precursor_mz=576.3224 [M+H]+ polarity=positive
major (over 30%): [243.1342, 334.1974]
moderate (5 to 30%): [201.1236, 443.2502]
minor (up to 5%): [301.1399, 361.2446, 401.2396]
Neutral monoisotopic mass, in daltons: 575.3166. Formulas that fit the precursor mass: C20H47FN9O5PS (+1.5 ppm), C25H45N5O10 (-2.6 ppm), C26H41N9O6 (-5.0 ppm); 129 CHNOPSFCl formulas within 5 ppm. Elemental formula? C25H45N5O10. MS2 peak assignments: 443.2502 C20H35N4O7+; 401.2396 C18H33N4O6+; 361.2446 C16H33N4O5+; 334.1974 C14H28N3O6+; 243.1342 C11H19N2O4+; 201.1236 C9H17N2O3+. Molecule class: Fatty amides. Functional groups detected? carboxylic acid; amide. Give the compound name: MFO-1. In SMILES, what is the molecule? CC(=O)N(O)CCCCCNC(=O)CCC(=O)N(O)CCCCCNC(=O)CCC(=O)N(O)CCCCC(=O)O. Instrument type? Orbitrap ID-X. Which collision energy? NCE 20%.
